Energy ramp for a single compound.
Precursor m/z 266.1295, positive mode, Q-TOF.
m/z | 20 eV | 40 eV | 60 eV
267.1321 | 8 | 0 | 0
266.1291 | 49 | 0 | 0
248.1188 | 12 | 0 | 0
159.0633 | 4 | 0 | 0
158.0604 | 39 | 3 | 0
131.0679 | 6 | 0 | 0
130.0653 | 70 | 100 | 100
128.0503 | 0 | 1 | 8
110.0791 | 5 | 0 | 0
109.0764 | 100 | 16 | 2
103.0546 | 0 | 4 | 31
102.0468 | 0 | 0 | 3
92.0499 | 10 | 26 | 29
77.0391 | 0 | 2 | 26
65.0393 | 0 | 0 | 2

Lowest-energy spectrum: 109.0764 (C6H9N2+) on top. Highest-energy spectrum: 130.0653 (C9H8N+) on top.
ADDUCT: [M+H]+
FORMULA: C16H15N3O
SMILES: O=C(Cc1c[nH]c2ccccc12)NCc1ccccn1
